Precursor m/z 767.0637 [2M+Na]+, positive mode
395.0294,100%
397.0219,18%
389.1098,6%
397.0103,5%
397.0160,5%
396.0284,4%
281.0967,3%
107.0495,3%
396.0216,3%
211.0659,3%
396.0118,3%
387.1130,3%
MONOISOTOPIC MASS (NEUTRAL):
372.0369
So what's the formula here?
C15H17ClN2O3S2
Q: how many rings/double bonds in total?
8
Annotated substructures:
aniline nitrogen; sulfonamide; benzene ring; morpholine; thiophene; aryl chloride
Output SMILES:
O=S(=O)(c1cc(NCc2cccs2)ccc1Cl)N1CCOCC1
MS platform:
Bruker timsTOF Pro 2
Which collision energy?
60 eV
Collision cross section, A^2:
262.2
